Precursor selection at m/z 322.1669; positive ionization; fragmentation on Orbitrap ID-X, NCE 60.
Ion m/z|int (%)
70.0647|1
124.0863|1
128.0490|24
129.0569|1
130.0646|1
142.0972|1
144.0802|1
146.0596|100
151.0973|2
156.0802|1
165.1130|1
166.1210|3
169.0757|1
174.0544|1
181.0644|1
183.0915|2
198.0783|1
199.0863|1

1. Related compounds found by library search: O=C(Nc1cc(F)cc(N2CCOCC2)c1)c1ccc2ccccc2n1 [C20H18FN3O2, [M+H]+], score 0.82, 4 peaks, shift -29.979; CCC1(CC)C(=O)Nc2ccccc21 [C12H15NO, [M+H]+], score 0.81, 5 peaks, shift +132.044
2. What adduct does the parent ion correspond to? [M+H]+
3. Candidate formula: C18H19N5O
4. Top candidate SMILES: CC(C)c1nnc2n1CCN(C(=O)c1ccc3ccccc3n1)C2
5. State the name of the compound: 2-[3-(PROPAN-2-YL)-5H,6H,7H,8H-[1,2,4]TRIAZOLO[4,3-A]PYRAZINE-7-CARBONYL]QUINOLINE
